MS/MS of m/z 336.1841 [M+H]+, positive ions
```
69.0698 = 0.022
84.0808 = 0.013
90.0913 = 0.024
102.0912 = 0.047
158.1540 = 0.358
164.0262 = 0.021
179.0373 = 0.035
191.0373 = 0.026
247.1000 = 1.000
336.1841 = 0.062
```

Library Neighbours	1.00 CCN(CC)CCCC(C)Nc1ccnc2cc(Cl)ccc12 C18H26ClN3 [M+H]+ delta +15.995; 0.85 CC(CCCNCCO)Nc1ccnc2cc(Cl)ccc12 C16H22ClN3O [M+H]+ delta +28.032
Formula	C18H26ClN3O
Class	Aminoquinolines and derivatives
Smiles	CCN(CCO)CCCC(C)Nc1ccnc2cc(Cl)ccc12
Name	Hydroxychloroquine
Instrument	Orbitrap ID-X
Collision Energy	NCE 30
